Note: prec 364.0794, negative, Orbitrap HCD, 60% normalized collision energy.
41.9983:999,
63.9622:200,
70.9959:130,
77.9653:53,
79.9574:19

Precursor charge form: [M-H]-. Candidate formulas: C16H19N3O3S2 (-0.3 ppm), C13H20FN3O4S2 (-3.4 ppm), C24H12FNO2 (+4.0 ppm), C13H12FN7O5 (-4.7 ppm); 61 CHNOPSFCl formulas within 5 ppm. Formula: C16H19N3O3S2. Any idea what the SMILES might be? CCCc1nc(C)c(C(=O)NS(=O)(=O)N2CCc3ccccc32)s1.
